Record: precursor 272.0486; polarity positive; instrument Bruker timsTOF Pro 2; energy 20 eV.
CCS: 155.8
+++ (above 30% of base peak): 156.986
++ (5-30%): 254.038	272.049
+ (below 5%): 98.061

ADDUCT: [M+H]+
FORMULA: C12H11ClFNO3
SMILES: O=C(O)C1CCN(C(=O)c2ccc(Cl)cc2F)C1
